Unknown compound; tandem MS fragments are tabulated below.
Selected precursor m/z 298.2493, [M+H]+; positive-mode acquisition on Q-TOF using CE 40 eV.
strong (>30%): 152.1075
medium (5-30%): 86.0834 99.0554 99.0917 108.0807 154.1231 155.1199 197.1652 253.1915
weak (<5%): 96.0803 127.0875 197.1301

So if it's [M+H]+, the molecule itself is 298.2493 - 1.0073 = 297.2420 Da.
Of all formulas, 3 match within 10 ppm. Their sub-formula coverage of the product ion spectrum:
C16H31N3O2 +1.3 ppm, 100%
C9H28FN9O +6.5 ppm, 15%
C14H30F3N3 +9.6 ppm, 12%
In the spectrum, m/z 155.1199 is attributed to C8H15N2O+ from C16H31N3O2, which C9H28FN9O cannot reproduce.
Note: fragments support C16H31N3O2 best. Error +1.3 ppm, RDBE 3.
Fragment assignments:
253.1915 C14H25N2O2+, loss of dimethylamine or ethylamine (C2H7N)
197.1652 C11H21N2O+, loss of C5H11NO
155.1199 C8H15N2O+, loss of C8H17NO
154.1231 C9H16NO+, loss of C7H16N2O
152.1075 C9H14NO+, loss of C7H18N2O
108.0807 C7H10N+, loss of C9H22N2O2
99.0917 C5H11N2+, loss of C11H21NO2
99.0554 C4H7N2O+, loss of C12H25NO
86.0834 C4H10N2+, loss of C12H22NO2
The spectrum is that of N-(butan-2-yl)-2-[4-(dimethylamino)-8-oxa-2-azaspiro[4.5]decan-2-yl]acetamide, C16H31N3O2, SMILES CCC(C)NC(=O)CN1CC(N(C)C)C2(CCOCC2)C1.
